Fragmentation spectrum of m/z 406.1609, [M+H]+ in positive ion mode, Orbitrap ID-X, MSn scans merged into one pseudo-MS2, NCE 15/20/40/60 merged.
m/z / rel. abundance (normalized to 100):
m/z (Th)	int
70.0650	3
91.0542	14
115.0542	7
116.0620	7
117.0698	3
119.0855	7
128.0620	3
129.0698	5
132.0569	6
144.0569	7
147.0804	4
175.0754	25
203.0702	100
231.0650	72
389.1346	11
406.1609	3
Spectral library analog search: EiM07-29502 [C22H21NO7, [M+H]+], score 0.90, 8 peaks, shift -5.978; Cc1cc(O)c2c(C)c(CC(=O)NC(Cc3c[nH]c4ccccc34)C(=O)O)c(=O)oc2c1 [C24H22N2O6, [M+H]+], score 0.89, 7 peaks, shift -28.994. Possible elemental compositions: C19H23N3O7 (+0.1 ppm), C16H24FN3O8 (-2.8 ppm), C13H32N3O5PS2 (+3.8 ppm), C19H26ClF2NO4 (+4.4 ppm); 65 CHNOPSFCl formulas within 5 ppm. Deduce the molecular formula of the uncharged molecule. C19H23N3O7. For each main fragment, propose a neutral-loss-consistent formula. 389.1346 C19H21N2O7+; 231.0650 C13H11O4+; 203.0702 C12H11O3+; 175.0754 C11H11O2+; 147.0804 C10H11O+; 144.0569 C10H8O+; 132.0569 C9H8O+; 129.0698 C10H9+. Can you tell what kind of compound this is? Carboxylic acids and derivatives / Amino acids, peptides, and analogues. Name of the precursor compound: EiM07-28518. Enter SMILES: c12cc(C)cc(O)c1c(C)c(CC(=O)NC(CCCNC(N)=O)C(=O)O)c(=O)o2.
